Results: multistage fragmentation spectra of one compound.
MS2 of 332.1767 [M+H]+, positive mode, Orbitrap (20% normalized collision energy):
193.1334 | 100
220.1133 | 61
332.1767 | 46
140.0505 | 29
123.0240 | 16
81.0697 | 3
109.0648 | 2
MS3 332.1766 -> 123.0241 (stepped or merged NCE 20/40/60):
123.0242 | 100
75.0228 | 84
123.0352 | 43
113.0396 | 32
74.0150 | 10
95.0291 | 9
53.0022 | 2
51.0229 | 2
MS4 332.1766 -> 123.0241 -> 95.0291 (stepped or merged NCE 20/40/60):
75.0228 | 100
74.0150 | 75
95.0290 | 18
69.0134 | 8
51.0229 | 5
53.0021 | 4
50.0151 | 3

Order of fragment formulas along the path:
C18H23FN3O2+ -(C11H19N3O)-> C7H4FO+ -(CO)-> C6H4F+
Deduce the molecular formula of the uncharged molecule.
C18H22FN3O2
Connectivity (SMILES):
CC(C)c1noc(C2(NC(=O)c3ccccc3F)CCCCC2)n1
State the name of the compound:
2-FLUORO-N-{1-[3-(PROPAN-2-YL)-1,2,4-OXADIAZOL-5-YL]CYCLOHEXYL}BENZAMIDE
